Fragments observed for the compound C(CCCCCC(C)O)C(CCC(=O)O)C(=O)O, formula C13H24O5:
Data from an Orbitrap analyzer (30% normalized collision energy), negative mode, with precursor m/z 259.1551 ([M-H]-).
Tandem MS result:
Ion m/z	71.050	197.154	215.164	241.143	259.153
rel_int	6	20	100	5	32
